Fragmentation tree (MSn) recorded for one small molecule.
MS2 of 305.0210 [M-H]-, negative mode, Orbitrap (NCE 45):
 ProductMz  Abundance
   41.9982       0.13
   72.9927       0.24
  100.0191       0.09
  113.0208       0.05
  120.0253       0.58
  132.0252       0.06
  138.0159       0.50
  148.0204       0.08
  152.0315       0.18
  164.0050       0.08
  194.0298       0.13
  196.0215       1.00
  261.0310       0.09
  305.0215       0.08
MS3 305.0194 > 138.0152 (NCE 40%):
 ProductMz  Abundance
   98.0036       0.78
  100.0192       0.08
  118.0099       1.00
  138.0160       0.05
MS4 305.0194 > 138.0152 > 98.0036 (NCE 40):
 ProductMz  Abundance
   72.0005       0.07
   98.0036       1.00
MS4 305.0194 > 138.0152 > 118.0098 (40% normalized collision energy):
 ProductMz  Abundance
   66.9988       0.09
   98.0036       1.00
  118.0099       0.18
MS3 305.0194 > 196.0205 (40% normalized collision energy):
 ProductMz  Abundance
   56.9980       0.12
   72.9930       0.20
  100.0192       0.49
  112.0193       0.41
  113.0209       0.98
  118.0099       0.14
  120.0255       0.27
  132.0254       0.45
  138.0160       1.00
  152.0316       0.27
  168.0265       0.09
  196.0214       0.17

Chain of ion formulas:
C14H7F2N2O2S- -(C7H5NO2S)-> C7H2F2N- -(F2H2)-> C7N-
C14H7F2N2O2S- -(C7H5NO2S)-> C7H2F2N- -(FH)-> C7HFN-
- Molecular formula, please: C14H8F2N2O2S
- Candidate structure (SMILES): N(C(=O)c1ccc(F)c(F)c1)c1cc(-c2ccsc2)no1
